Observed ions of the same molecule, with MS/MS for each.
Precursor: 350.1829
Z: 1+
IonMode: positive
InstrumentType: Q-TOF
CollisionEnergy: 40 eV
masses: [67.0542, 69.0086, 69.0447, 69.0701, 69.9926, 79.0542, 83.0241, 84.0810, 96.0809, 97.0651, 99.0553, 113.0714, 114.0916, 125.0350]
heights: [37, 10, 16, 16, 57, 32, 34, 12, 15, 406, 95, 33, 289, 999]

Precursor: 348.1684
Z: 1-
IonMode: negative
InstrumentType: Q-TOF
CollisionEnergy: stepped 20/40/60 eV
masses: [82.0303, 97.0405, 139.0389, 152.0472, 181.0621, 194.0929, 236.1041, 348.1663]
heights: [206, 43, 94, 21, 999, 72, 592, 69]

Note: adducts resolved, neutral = 349.1756 from 350.1829 as [M+H]+; 349.1757 from 348.1684 as [M-H]-.
Deduce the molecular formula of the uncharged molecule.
C16H23N5O4
Product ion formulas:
from the [M+H]+ precursor, 125.0350 C5H5N2O2+, 114.0916 C6H12NO+, 99.0553 C4H7N2O+, 97.0651 C6H9O+, 67.0542 C5H7+
Structure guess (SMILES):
Cc1cc(NC(=O)NC(c2nc(C(C)C)no2)C2CCOCC2)no1
What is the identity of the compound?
3-(5-methyl-1,2-oxazol-3-yl)-1-[(oxan-4-yl)[3-(propan-2-yl)-1,2,4-oxadiazol-5-yl]methyl]urea
